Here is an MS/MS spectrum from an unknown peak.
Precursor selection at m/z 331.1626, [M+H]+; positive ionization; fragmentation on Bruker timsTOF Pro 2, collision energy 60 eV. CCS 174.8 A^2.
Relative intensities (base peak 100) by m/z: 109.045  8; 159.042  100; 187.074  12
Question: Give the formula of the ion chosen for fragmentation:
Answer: C16H22F3N2O2+
Question: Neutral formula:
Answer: C16H21F3N2O2
Question: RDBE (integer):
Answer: 6
Question: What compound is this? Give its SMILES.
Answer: c1(C(C)(C)C(=O)NC(C)C(=O)N(C)C)cccc(C(F)(F)F)c1
